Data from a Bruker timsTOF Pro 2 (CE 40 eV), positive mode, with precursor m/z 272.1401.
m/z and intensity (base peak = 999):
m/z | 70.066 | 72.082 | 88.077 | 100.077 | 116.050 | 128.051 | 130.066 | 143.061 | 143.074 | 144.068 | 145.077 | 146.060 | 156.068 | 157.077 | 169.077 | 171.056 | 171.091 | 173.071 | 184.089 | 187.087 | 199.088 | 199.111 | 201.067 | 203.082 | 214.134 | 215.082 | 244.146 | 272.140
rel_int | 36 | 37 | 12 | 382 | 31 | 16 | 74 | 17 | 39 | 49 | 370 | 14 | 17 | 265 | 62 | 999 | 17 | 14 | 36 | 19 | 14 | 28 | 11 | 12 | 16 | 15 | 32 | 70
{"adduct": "[M+H]+", "formula": "C15H17N3O2", "name": "N-(isoquinolin-5-yl)-4-methylmorpholine-2-carboxamide", "smiles": "C1CN(C)CC(C(=O)Nc2cccc3cnccc23)O1"}
